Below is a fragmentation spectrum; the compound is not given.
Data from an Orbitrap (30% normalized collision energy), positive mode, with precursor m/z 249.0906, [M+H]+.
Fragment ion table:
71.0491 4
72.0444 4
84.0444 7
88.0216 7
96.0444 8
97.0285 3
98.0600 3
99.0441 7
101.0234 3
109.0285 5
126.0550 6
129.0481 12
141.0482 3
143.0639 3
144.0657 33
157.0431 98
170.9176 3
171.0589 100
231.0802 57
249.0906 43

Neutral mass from [M+H]+: 249.0906 - 1.0073 = 248.0833 Da.
10 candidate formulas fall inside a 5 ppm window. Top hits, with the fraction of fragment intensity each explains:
C7H10F2N6O2 0.0 ppm, 28%
C9H16N2O4S +1.0 ppm, 99%
C9H13F5O2 -1.0 ppm, 16%
C17H12O2 -1.6 ppm, 21%
C8H14FN4O2P -2.1 ppm, 13%
Flag: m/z 171.0589 has no C7H10F2N6O2-derived formula; C9H16N2O4S gives C7H11N2OS+.
Best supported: C9H16N2O4S, mass error +1.0 ppm, RDBE 3.
So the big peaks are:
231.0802 C9H15N2O3S+, loss of water (H2O)
171.0589 C7H11N2OS+, loss of C2H6O3
157.0431 C6H9N2OS+, loss of C3H8O3
144.0657 C6H10NO3+, loss of C3H7NOS
129.0481 C5H9N2S+, loss of C4H8O4
96.0444 C5H6NO+, loss of C4H11NO3S
88.0216 C3H6NS+, loss of C6H11NO4
Assign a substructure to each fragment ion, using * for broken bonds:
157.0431 *C(O)C1N=C(NCC)SC1*
129.0481 *C1N=C(NCC)SC1*
The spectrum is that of 2-(Ethylamino)-5-(hydroxymethyl)-5,6,7,7a-tetrahydro-3aH-pyrano[3,2-d][1,3]thiazole-6,7-diol, C9H16N2O4S, SMILES CCNC1=NC2C(OC(CO)C(O)C2O)S1.
